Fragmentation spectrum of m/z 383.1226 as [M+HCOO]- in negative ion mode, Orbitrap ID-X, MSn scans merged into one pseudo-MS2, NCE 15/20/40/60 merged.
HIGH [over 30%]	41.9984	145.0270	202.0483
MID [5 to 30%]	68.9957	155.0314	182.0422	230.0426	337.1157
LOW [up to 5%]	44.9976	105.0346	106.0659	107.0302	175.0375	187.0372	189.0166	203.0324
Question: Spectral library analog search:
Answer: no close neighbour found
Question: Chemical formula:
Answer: C17H17F3N2O2
Question: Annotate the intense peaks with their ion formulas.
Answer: 337.1157 C17H16F3N2O2-; 202.0483 C9H7F3NO-; 182.0422 C9H6F2NO-; 155.0314 C8H5F2O-; 145.0270 C7H4F3-; 68.9957 CF3-; 41.9984 CNO-
Question: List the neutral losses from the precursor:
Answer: CH2O2 (formic acid from the adduct) to 337.1157
Question: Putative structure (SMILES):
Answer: Cc1ccc(NC(=O)NCC(O)c2ccc(C(F)(F)F)cc2)cc1
